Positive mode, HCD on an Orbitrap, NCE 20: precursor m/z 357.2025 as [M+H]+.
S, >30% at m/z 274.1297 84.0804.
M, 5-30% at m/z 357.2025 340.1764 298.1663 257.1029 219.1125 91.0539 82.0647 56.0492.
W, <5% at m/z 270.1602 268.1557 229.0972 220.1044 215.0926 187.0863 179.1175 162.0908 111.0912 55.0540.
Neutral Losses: H3N (ammonia) to 340.1764
Formula: C18H24N6O2
Smiles: NC(=O)CCN(Cc1ccccc1)C(=O)c1cn(C2CCNCC2)nn1
